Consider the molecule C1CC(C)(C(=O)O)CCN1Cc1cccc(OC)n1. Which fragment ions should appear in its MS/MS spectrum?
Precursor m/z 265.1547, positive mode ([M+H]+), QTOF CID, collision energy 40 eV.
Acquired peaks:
mass/charge   rel. int.
     77.040          12
     94.066          11
    107.038           8
    110.098          13
    122.061         100
    151.088          41
    156.103          46
    247.145           9
